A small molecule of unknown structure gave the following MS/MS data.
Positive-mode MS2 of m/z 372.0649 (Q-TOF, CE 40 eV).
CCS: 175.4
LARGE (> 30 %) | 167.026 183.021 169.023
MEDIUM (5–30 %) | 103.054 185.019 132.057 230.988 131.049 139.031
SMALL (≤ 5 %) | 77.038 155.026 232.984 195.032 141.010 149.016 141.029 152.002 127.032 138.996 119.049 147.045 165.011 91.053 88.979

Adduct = [M+H]+
Formula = C14H17ClF3NO3S
Smiles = C(F)(F)(F)CC(CC)NS(=O)(=O)c1cc(Cl)c2c(c1)CC(C)O2
